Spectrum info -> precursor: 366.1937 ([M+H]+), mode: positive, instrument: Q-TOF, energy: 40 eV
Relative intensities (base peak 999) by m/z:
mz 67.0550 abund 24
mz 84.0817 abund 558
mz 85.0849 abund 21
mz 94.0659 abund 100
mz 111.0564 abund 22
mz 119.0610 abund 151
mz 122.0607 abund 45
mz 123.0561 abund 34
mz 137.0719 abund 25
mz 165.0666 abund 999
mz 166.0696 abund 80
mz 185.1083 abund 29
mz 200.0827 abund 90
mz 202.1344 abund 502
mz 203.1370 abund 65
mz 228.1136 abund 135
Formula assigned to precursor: C20H24N5O2+. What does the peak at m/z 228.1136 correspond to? C13H14N3O+. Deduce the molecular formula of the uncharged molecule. C20H23N5O2. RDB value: 12. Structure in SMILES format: O=C(Nc1noc2c1CCCC2)N1CCC(n2ncc3ccccc32)CC1. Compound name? 4-(1H-indazol-1-yl)-N-(4,5,6,7-tetrahydro-1,2-benzoxazol-3-yl)piperidine-1-carboxamide.
